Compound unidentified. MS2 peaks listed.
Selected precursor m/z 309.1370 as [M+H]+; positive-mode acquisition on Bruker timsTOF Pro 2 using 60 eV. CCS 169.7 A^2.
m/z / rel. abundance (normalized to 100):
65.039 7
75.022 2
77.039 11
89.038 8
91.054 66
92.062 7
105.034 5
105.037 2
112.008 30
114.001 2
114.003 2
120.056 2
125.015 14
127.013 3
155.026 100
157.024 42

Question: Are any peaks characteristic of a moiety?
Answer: 77.039 = phenyl
Question: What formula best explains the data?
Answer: C16H21ClN2O2
Question: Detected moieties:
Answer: lactam, methoxy, secondary amine, benzene ring, aryl chloride
Question: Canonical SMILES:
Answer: C(NCc1ccc(OC)cc1Cl)C1CC(=O)N(C2CC2)C1
Question: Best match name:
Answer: 4-({[(2-chloro-4-methoxyphenyl)methyl]amino}methyl)-1-cyclopropylpyrrolidin-2-one
